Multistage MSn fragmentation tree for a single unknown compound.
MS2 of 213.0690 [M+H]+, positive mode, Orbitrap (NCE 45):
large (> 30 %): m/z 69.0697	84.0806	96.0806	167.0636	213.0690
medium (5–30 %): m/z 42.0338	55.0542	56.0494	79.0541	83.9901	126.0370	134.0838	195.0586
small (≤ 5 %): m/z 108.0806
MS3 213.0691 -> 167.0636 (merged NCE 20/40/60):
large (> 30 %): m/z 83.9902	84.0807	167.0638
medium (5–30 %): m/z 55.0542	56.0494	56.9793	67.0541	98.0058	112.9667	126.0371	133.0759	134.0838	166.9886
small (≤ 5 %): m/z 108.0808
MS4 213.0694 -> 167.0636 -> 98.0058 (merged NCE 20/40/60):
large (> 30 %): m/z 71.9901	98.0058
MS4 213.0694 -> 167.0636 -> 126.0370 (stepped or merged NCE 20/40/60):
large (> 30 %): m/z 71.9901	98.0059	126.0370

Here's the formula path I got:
C9H13N2O2S+ -(CH2O2)-> C8H11N2S+ -(C2H3N)-> C6H8NS+
{"formula": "C9H12N2O2S", "smiles": "O=C(O)c1csc(N2CCCCC2)n1"}
